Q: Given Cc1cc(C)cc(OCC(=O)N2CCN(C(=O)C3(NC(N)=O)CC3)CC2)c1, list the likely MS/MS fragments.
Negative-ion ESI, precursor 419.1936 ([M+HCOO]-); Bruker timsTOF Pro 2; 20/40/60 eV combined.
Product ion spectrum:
120.082 4 C8H10N-
121.066 8 C8H9O-
125.036 100 C5H5N2O2-
178.088 3 C10H12NO2-
189.141 4 C12H17N2-
373.188 76 C19H25N4O4-
419.192 32
CCS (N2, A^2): 200.3
